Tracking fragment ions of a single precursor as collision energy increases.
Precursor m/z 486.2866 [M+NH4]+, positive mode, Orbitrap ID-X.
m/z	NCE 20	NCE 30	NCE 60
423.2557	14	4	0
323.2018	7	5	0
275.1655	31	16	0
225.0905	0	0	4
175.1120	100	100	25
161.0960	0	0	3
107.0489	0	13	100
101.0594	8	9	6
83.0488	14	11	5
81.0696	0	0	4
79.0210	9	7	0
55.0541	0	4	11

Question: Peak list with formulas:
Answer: 423.2557 C27H35O4+; 275.1655 C17H23O3+; 175.1120 C12H15O+; 83.0488 C5H7O+; 55.0541 C4H7+
Question: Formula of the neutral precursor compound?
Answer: C28H36O6
Question: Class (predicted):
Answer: Benzene and substituted derivatives / Diphenylmethanes
Question: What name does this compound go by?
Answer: clinofibrate
Question: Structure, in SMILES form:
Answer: CCC(C)(Oc1ccc(C2(c3ccc(OC(C)(CC)C(=O)O)cc3)CCCCC2)cc1)C(=O)O
